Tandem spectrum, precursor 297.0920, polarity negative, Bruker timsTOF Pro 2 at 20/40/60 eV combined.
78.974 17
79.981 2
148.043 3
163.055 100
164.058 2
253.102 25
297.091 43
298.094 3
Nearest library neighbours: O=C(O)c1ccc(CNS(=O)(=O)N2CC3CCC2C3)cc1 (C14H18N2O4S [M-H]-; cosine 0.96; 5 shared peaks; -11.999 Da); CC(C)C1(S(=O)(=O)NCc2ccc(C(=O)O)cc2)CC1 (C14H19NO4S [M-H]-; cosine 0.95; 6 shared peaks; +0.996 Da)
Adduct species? [M-H]-
Which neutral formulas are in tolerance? C13H18N2O4S (+1.8 ppm), C11H20F2N2OS2 (+2.6 ppm), C8H13F3N6O3 (-2.8 ppm), C12H20ClFO5 (+3.2 ppm), C11H21ClFN2O2P (-6.9 ppm); 44 CHNOPSFCl formulas within 10 ppm
Deduce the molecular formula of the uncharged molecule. C13H18N2O4S
What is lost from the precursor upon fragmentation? CO2 (carbon dioxide) to 253.102
Predicted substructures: carboxylic acid, sulfonamide, benzene ring, pyrrolidine
Candidate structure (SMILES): CC1CCN(S(=O)(=O)NCc2ccc(C(=O)O)cc2)C1
